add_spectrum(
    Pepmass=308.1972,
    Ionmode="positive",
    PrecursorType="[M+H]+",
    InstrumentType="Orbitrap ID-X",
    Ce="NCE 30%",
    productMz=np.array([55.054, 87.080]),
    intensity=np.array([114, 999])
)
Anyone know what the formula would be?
C16H25N3O3
Structural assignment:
COCC(C)(C)C(=O)N1CCCC(c2noc(C3CC3)n2)C1
